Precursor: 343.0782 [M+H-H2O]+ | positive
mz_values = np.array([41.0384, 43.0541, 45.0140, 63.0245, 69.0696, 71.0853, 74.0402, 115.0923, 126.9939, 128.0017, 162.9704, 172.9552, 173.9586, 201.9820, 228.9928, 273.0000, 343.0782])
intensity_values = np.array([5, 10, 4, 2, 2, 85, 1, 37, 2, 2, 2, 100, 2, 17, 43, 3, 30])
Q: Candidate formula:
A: C14H19BCl2N2O4
Q: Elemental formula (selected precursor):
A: C14H18BCl2N2O3+
Q: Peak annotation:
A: 228.9928 C9H7Cl2N2O+, 201.9820 C8H6Cl2NO+, 172.9552 C7H3Cl2O+, 115.0923 C5H12BO2+, 71.0853 C5H11+
Q: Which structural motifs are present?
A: amide; benzene ring; aryl chloride
Q: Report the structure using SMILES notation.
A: c1c(Cl)ccc(Cl)c1C(=O)NCC(=O)NC(CC(C)C)B(O)O
Q: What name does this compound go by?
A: Ixazomib
Q: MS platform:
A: Orbitrap ID-X
Q: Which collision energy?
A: stepped or merged NCE 20/30/60
